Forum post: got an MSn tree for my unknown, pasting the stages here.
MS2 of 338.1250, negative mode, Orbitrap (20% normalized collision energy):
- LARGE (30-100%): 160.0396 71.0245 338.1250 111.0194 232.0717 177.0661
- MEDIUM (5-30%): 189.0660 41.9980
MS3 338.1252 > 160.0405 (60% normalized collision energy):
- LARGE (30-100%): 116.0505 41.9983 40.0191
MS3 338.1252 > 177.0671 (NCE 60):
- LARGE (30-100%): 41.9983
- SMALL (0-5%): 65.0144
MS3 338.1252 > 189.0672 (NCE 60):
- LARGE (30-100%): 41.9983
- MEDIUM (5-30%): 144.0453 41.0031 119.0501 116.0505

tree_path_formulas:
C17H16N5O3- -(C8H10N4O)-> C9H6NO2-
C17H16N5O3- -(C8H7N3O)-> C9H9N2O2-
C17H16N5O3- -(C7H7N3O)-> C10H9N2O2-
Give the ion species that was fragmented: [M-H]-. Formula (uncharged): C17H17N5O3. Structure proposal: Cn1cccc1-c1noc(CNC(=O)CNC(=O)c2ccccc2)n1.
